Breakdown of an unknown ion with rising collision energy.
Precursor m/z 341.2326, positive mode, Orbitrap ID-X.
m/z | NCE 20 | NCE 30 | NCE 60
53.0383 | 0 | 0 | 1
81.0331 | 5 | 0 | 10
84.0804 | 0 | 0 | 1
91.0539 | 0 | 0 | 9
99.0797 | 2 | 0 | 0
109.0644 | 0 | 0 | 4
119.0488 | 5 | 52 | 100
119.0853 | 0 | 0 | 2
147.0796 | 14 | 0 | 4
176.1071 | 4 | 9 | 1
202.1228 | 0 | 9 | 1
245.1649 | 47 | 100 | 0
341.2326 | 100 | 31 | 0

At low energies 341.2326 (C20H29N4O+) dominates the spectrum; 119.0488 (C8H7O+) does so at high energies.
ADDUCT: [M+H]+
FRAGMENTS: 245.1649 C15H21N2O+; 119.0488 C8H7O+
FORMULA: C20H28N4O
SMILES: c1cccc(C(=O)N2CCCN(CCn3nc(C)cc3C)CC2)c1C
